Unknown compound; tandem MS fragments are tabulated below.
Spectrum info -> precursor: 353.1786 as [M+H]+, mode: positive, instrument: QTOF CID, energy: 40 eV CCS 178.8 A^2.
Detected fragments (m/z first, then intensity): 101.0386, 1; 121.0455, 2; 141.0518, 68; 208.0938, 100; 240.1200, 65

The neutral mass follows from [M+H]+ as 353.1786 - 1.0073 = 352.1713 Da.
Taking C17H22F2N4O2 from the 50 candidates at 10 ppm (+0.7 ppm error, RDBE 8).
Peak-by-peak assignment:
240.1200 C13H16F2NO+, loss of C4H7N3O
208.0938 C12H12F2N+, loss of C5H11N3O2
141.0518 C8H7F2+, loss of C9H16N4O2
Fragment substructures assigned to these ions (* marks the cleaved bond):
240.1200 *C1CC(OC)CN1CCc1ccc(F)c(F)c1
208.0938 *C1CC(*)N(CCc2ccc(F)c(F)c2)C1
141.0518 *CCc1ccc(F)c(F)c1
Annotation: CCn1c(C2CC(OC)CN2CCc2ccc(F)c(F)c2)n[nH]c1=O, C17H22F2N4O2
